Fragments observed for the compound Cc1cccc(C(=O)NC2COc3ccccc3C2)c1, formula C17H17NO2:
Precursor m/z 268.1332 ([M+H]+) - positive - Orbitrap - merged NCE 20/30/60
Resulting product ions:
[mz: 65.0384, y: 3, assignment: C5H5+; mz: 79.0539, y: 4, assignment: C6H7+; mz: 91.0539, y: 33, assignment: C7H7+; mz: 105.0696, y: 15, assignment: C8H9+; mz: 109.0645, y: 23, assignment: C7H9O+; mz: 119.0488, y: 100, assignment: C8H7O+; mz: 133.0646, y: 6, assignment: C9H9O+; mz: 268.1336, y: 15, assignment: C17H18NO2+]
